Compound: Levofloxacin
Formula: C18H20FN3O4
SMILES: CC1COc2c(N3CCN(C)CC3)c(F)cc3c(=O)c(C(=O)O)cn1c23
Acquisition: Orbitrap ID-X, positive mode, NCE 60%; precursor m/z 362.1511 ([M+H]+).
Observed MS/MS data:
58.0650; 53 = C3H8N+ | 70.0649; 26 = C4H8N+ | 179.0376; 27 = C9H6FNO2+ | 205.0406; 36 = C10H6FN2O2+ | 205.0769; 20 = C11H10FN2O+ | 219.0562; 45 = C11H8FN2O2+ | 221.0719; 66 = C11H10FN2O2+ | 261.1028; 100 = C14H14FN2O2+
